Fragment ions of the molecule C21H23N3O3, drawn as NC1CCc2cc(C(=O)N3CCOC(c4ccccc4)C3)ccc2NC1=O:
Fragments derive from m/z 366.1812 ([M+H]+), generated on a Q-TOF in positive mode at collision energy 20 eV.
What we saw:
peak_mz	rel_int	annotation
366.182	100	C21H24N3O3+
338.187	6	C20H24N3O2+
321.160	27	C20H21N2O2+
295.145	14	C18H19N2O2+
234.128	3	C17H16N+
203.082	42	C11H11N2O2+
190.087	3	C11H12NO2+
175.087	29	C10H11N2O+
158.061	17	C10H8NO+
